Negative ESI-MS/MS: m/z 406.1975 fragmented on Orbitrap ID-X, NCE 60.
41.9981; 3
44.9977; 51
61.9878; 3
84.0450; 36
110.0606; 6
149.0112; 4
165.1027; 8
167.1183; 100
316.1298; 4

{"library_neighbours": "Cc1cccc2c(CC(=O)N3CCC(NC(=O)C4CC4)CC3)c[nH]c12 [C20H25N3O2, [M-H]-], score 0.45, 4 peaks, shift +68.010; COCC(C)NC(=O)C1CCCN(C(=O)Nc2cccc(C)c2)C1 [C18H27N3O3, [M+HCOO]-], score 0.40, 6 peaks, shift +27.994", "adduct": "[M+HCOO]-", "formula": "C19H27N3O4", "precursor_ion": "C20H28N3O6-", "fragments": "316.1298 C16H18N3O4-, 167.1183 C9H15N2O-, 165.1027 C9H13N2O-, 110.0606 C6H8NO-, 84.0450 C4H6NO-, 41.9981 CNO-", "groups": "amide, methoxy, urea, benzene ring, piperidine", "smiles": "CCOc1cc(NC(=O)N2CCC(NC(=O)C3CC3)CC2)ccc1OC"}
